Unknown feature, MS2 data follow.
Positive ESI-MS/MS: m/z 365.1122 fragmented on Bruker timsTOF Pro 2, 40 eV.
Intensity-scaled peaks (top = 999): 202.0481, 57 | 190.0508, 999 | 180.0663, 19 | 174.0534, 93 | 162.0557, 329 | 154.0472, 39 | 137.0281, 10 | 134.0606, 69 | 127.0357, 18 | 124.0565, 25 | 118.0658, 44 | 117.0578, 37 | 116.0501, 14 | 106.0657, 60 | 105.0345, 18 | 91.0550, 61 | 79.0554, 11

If [M+H]+ is correct, the neutral compound is 365.1122 - 1.0073 = 364.1049 Da.
Elemental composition C18H15F3N2O3 (+4.0 ppm, RDBE 11), picked from 129 formulas within 10 ppm.
Working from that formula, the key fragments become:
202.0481 C9H7F3NO+, loss of C9H9NO2
190.0508 C10H8NO3+, loss of C8H8F3N
174.0534 C8H7F3N+, loss of C10H9NO3
134.0606 C8H8NO+, loss of C10H8F3NO2
117.0578 C8H7N+, loss of C10H9F3NO3
The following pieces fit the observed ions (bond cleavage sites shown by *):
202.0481 *C(=O)N(CC(F)F)c1ccc(F)cc1
190.0508 *C(=O)c1cccc(N2CCOC2=O)c1
174.0534 *N(CC(F)F)c1ccc(F)cc1
Structure: O=C1OCCN1c1cccc(C(=O)N(CC(F)F)c2ccc(F)cc2)c1 (C18H15F3N2O3).
